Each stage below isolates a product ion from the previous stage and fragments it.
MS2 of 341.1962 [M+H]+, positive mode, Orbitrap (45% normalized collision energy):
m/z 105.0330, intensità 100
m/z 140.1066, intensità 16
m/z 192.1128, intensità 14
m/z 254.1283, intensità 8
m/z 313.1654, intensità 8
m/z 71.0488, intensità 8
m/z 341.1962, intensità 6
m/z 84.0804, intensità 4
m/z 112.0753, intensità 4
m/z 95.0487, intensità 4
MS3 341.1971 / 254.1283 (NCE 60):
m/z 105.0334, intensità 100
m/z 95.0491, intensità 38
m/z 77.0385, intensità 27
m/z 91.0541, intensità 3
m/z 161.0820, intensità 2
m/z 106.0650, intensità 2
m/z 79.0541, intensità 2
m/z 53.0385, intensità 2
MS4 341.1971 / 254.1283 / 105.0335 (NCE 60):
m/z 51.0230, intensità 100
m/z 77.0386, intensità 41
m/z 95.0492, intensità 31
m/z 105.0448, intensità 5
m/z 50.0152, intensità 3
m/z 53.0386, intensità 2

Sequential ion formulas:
C19H25N4O2+, minus C4H9NO gives C15H16N3O+, minus C8H11N3 gives C7H5O+
FORMULA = C19H24N4O2
SMILES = O=C(Nc1cn[nH]c1C1CCCN(C2CCOC2)C1)c1ccccc1
NAME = N-{3-[1-(oxolan-3-yl)piperidin-3-yl]-1H-pyrazol-4-yl}benzamide
